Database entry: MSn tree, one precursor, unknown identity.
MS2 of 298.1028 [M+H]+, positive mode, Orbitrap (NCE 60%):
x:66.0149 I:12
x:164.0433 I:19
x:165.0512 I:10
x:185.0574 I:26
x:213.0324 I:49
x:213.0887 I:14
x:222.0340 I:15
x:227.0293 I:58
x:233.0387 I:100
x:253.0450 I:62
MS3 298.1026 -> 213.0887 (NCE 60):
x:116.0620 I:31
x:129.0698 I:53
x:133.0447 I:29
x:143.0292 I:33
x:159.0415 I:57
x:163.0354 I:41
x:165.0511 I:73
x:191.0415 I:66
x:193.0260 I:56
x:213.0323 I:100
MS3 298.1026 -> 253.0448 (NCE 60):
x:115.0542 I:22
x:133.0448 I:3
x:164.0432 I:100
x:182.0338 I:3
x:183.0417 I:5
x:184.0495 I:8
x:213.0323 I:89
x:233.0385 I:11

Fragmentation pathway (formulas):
C13H14F6N+ -(CH2F3N)-> C12H12F3+
C13H14F6N+ -(C2H7N)-> C11H7F6+
1. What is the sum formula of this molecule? C13H13F6N
2. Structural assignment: FC(F)(F)c1cc(C2CCCCN2)cc(C(F)(F)F)c1
